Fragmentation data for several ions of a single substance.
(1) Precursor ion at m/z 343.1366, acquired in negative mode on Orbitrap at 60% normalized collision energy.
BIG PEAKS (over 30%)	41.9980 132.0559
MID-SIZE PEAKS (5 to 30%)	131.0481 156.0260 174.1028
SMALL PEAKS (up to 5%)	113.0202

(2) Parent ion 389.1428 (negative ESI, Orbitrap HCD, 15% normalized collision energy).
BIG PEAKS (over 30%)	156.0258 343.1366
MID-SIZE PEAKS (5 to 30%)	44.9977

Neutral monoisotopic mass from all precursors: 344.1439 from 343.1366 as [M-H]-, 344.1446 from 389.1428 as [M+HCOO]-.
What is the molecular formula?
C18H18F2N4O
Which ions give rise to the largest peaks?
from the [M-H]- precursor, 174.1028 C10H12N3-; 132.0559 C7H6N3-; 131.0481 C7H5N3-; 113.0202 C6H3F2-; 41.9980 CNO-
Structure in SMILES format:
CCCn1c(CCNC(=O)c2cc(F)cc(F)c2)nc2cccnc21
Which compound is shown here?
3,5-DIFLUORO-N-(2-{3-PROPYL-3H-IMIDAZO[4,5-B]PYRIDIN-2-YL}ETHYL)BENZAMIDE
